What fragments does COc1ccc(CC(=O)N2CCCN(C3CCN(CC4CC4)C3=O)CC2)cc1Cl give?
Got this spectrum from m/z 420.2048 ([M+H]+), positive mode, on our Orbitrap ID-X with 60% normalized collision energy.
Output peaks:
55.054   22
56.049   15
58.065   34
70.065   14
72.080   11
82.065   5
84.080   74
86.096   15
110.096   11
111.091   6
127.086   8
127.123   100
155.026   100
167.154   8
181.134   17
184.053   6
195.149   9
238.192   24
240.079   18
252.079   24
